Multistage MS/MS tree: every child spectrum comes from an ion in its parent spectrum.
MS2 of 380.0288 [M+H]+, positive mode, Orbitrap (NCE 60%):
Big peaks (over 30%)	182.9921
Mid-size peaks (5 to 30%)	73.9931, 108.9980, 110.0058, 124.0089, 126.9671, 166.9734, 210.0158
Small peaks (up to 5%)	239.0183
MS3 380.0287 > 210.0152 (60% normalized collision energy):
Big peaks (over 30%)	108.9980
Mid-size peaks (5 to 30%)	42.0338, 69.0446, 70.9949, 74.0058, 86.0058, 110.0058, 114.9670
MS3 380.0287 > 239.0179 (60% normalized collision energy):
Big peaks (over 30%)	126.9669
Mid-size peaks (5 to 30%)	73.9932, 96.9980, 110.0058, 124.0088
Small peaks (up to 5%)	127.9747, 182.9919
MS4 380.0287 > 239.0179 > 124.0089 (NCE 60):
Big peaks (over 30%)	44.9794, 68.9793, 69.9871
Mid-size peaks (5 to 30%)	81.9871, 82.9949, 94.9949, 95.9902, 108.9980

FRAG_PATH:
C16H15ClN3O2S2+ -(C8H7ClO2)-> C8H8N3S2+
C16H15ClN3O2S2+ -(C7H6ClO)-> C9H9N3OS2+
FORMULA: C16H14ClN3O2S2
SMILES: Cc1cc(Cl)ccc1OC(C)C(=O)Nc1nnc(-c2cccs2)s1
NAME: 2-(4-chloro-2-methylphenoxy)-N-(5-thien-2-yl-1,3,4-thiadiazol-2-yl)propanamide
